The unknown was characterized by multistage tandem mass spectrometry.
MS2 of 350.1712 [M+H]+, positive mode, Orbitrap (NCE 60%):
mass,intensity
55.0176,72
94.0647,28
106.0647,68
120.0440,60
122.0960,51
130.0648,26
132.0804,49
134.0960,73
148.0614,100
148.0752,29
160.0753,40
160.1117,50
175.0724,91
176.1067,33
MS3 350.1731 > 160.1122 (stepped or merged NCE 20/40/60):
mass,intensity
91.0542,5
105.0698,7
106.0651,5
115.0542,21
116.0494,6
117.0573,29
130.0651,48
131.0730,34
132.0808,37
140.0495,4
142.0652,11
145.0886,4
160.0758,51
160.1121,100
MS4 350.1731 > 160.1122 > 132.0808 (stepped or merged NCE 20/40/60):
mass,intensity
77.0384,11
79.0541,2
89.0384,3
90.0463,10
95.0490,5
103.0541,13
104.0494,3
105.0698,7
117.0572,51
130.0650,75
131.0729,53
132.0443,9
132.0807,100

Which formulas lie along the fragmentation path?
C18H20N7O+ -(C7H6N6O)-> C11H14N+ -(C2H4)-> C9H10N+
Q: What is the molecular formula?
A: C18H19N7O
Q: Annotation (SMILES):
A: CCN(C(=O)C1CN(c2cc(-n3cncn3)ncn2)C1)c1ccccc1
